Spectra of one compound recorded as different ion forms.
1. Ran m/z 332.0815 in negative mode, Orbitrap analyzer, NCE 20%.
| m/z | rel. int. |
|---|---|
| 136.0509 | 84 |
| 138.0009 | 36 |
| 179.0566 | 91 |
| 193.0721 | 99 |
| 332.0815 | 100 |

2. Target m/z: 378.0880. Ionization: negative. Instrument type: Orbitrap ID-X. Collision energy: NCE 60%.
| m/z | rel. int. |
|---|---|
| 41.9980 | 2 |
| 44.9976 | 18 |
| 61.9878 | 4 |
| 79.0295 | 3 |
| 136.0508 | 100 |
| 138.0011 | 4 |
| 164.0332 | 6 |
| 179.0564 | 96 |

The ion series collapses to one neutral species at 333.0888 from 332.0815 as [M-H]-, 333.0898 from 378.0880 as [M+HCOO]-.
FORMULA	C14H15N5O3S
FRAGMENTS	from the [M-H]- precursor, 193.0721 C8H9N4O2-, 179.0566 C7H7N4O2-, 138.0009 C6H4NOS-
SMILES	Cn1c(=O)c2c(ncn2CC(=O)NCc2ccsc2)n(C)c1=O
